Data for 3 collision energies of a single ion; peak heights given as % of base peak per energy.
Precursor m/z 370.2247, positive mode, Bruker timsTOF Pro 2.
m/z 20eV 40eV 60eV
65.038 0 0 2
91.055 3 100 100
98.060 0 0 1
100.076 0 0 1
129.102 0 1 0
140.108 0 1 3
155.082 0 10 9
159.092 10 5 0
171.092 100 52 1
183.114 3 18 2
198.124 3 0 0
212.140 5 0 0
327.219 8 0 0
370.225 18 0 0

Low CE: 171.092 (C11H11N2+) most intense. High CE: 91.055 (C7H7+) most intense.
1. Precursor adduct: [M+H]+
2. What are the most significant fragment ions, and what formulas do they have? 183.114 C9H15N2O2+, 171.092 C11H11N2+, 155.082 C7H11N2O2+, 91.055 C7H7+
3. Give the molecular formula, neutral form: C20H27N5O2
4. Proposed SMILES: O1CCN(C2CCN(C(=O)NCc3cnn(Cc4ccccc4)c3)C2)CC1
